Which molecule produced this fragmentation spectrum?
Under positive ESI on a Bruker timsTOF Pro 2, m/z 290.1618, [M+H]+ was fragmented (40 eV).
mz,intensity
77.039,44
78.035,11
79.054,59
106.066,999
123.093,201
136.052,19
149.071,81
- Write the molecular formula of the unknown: C14H19N5O2
- Structure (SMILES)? COCCn1cc(NC(=O)NCc2ncccc2C)cn1
- Name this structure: 3-[1-(2-methoxyethyl)-1H-pyrazol-4-yl]-1-[(3-methylpyridin-2-yl)methyl]urea
